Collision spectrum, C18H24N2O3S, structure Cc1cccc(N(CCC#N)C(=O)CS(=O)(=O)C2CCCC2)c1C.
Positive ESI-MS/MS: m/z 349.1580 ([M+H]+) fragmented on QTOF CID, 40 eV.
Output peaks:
134.097		1.00 = C9H12N+
173.108		0.63 = C11H13N2+
201.103		0.46 = C12H13N2O+
132.082		0.46 = C9H10N+
176.108		0.29 = C11H14NO+
217.136		0.24
120.082		0.21 = C8H10N+
175.124		0.20 = C11H15N2+
158.098		0.17 = C11H12N+
148.076		0.17 = C9H10NO+
105.070		0.13 = C8H9+
121.089		0.13 = C8H11N+
Ion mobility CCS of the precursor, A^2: 184.8
